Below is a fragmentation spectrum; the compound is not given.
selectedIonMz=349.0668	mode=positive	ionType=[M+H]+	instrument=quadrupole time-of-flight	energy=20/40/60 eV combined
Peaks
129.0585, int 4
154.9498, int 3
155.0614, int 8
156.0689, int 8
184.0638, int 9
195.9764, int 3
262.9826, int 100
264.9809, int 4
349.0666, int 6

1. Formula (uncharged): C15H17BrN4O
2. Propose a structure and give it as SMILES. Brc1cccc(-n2ncc(C(=O)N3CCNCC3)c2C)c1
3. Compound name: 1-[1-(3-bromophenyl)-5-methyl-1H-pyrazole-4-carbonyl]piperazine
